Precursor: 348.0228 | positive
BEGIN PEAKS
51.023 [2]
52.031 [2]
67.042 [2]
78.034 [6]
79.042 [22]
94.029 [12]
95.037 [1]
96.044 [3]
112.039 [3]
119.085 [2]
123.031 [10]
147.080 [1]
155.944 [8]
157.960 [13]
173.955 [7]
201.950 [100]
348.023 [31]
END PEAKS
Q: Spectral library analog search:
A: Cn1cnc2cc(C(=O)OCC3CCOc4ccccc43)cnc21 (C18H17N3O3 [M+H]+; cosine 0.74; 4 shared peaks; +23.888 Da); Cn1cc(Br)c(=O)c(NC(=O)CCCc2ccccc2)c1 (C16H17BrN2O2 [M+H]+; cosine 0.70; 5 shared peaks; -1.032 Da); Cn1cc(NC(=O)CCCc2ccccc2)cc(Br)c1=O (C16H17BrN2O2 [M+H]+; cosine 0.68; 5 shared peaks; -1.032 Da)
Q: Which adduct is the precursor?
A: [M+H]+
Q: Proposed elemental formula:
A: C16H14BrNO3
Q: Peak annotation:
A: 201.950 C6H5BrNO2+, 157.960 C5H5BrN+, 123.031 C6H5NO2+, 94.029 C5H4NO+, 79.042 C5H5N+
Q: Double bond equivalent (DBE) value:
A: 10
Q: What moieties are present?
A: ester, ketone, benzene ring, pyridine, aryl bromide
Q: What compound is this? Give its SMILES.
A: Cc1ccc(C(=O)C(C)OC(=O)c2ccc(Br)cn2)cc1
Q: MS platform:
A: Orbitrap ID-X, MSn scans merged into one pseudo-MS2
Q: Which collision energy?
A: stepped or merged NCE 20/30/40/60
